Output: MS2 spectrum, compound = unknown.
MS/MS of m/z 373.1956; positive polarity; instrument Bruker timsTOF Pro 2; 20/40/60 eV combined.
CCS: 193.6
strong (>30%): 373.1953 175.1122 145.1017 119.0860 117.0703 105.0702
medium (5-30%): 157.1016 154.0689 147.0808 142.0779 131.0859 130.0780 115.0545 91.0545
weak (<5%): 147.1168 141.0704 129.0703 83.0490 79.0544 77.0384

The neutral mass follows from [M+H]+ as 373.1956 - 1.0073 = 372.1883 Da.
Mass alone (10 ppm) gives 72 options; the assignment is C21H28N2O2S, error +3.2 ppm, RDBE 9.
Product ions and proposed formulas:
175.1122 C12H15O+, loss of C9H14N2OS
145.1017 C11H13+, loss of C10H16N2O2S
119.0860 C9H11+, loss of C12H18N2O2S
117.0703 C9H9+, loss of C12H20N2O2S
105.0702 C8H9+, loss of C13H20N2O2S
Substructure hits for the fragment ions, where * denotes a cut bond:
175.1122 *C1(c2ccc(C)cc2)CCOCC1
This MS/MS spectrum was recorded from Cc1ccc(C2(C(=O)NCc3nc(C(C)(C)C)cs3)CCOCC2)cc1, which has the formula C21H28N2O2S.
